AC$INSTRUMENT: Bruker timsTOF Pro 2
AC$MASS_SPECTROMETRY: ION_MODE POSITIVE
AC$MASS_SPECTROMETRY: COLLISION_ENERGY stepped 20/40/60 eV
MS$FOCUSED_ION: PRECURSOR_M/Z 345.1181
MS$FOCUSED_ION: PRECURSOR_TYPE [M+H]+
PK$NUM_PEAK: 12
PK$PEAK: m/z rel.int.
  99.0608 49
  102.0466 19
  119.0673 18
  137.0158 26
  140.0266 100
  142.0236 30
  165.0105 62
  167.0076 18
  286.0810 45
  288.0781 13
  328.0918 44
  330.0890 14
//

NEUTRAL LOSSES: H3N (ammonia) to 328.0918
FORMULA: C16H19ClF2N2O2
SMILES: NC(=O)CC(NC(=O)C1CCC(F)(F)CC1)c1cccc(Cl)c1
